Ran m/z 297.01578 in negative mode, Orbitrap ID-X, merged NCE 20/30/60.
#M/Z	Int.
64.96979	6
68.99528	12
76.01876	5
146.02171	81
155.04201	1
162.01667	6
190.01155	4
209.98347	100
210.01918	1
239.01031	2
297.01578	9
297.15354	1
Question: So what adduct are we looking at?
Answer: [M-H]-
Question: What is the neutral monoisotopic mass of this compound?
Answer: 298.0235
Question: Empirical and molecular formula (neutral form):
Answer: C9H9F3N2O4S
Question: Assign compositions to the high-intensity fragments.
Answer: 146.02171 C6H3F3N-; 76.01876 C5H2N-; 68.99528 CF3-; 64.96979 HO2S-
Question: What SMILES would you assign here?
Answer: CN(CC(=O)O)S(=O)(=O)c1ccc(C(F)(F)F)nc1
